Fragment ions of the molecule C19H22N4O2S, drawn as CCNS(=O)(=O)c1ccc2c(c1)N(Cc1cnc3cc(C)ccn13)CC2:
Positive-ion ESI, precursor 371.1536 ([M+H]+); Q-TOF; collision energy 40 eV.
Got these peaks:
+++ 30-100%: 146.0846 [C9H10N2+] 145.0770 [C9H9N2+] | ++ 5-30%: 239.0859 133.0771 [C8H9N2+]
